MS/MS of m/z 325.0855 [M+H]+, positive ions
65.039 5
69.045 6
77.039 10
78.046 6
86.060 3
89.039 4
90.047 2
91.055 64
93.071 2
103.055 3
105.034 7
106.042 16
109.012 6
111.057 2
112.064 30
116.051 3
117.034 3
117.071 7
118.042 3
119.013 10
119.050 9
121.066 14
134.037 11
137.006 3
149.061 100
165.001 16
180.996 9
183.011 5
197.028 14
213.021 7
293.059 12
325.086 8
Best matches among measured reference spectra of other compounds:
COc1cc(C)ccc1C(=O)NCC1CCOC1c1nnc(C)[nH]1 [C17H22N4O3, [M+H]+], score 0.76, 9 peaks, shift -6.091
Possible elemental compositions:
C14H16N2O5S (+0.7 ppm), C8H19Cl2FN4O4 (+4.6 ppm), C12H13ClF4N4 (+5.4 ppm), C20H11F3O (+6.2 ppm), C12H15F3N2O3S (+8.3 ppm); 89 CHNOPSFCl formulas within 10 ppm
Neutral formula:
C14H16N2O5S
Can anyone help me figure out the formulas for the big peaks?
293.059 C13H13N2O4S+, 197.028 C9H9O3S+, 165.001 C8H5O2S+, 149.061 C9H9O2+, 121.066 C8H9O+, 112.064 C5H8N2O+, 106.042 C7H6O+, 91.055 C7H7+
Substructures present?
ester, methoxy, sulfonamide, benzene ring
Give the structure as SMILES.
O(C)C(=O)c1cccc(S(=O)(=O)Nc2c(C)noc2C)c1C
MS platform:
Bruker timsTOF Pro 2
Collision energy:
stepped 20/40/60 eV
CCS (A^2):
171.7
